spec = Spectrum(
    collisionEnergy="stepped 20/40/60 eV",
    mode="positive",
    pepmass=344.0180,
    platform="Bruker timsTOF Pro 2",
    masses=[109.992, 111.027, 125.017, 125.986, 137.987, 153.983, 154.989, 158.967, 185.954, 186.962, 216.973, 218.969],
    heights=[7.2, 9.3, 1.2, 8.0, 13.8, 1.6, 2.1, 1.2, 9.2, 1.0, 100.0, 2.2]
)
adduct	[M+H]+
formula	C14H14ClNO3S2
groups	amide; sulfone; benzene ring; thiophene; aryl chloride
smiles	CS(=O)(=O)c1cccc(Cl)c1C(=O)NCCc1cccs1
